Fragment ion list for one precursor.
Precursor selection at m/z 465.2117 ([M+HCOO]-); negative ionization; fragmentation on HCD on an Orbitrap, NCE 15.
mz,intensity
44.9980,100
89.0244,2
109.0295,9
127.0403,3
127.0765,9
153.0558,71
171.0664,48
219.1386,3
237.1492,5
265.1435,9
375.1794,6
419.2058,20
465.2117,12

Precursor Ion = C24H33O9-
Fragments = 419.2058 C23H31O7-, 375.1794 C21H27O6-, 265.1435 C15H21O4-, 171.0664 C8H11O4-, 153.0558 C8H9O3-, 127.0765 C7H11O2-, 109.0295 C6H5O2-, 44.9980 CHO2-
Neutral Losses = CH2O2 (formic acid from the adduct) to 419.2058
Formula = C23H32O7
Rdbe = 8
Np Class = Terpenoids / Sesquiterpenoids
Groups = ester, lactone, alcohol
Smiles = CC(O)C(O)C=CC=CC(=O)OC1C=C2COC(=O)C2(O)C2(C)CCCC(C)(C)C12
Name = threo-6'-Hydroxyustusolate C
Reported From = Aspergillus ustus, Aspergillus insuetus, among others
